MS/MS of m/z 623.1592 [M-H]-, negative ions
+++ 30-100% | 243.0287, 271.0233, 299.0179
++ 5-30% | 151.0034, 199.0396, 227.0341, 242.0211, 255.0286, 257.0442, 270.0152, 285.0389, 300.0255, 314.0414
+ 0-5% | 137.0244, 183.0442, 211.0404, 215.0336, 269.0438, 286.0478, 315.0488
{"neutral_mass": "624.1690", "formula": "C28H32O16", "fragments": "299.0179 C15H7O7-; 285.0389 C15H9O6-; 271.0233 C14H7O6-; 257.0442 C14H9O5-; 255.0286 C14H7O5-", "np_class": "Shikimates and Phenylpropanoids > Flavonoids > Flavonols", "smiles": "COc1cc(-c2oc3cc(O)cc(O)c3c(=O)c2OC2OC(CO)C(O)C(O)C2OC2OC(C)C(O)C(O)C2O)ccc1O", "name": "Isorhamnetin 3-neohesperidoside", "reported_from": "Calendula officinalis, Zea mays", "instrument": "Orbitrap ID-X", "collision_energy": "60% (normalized)"}
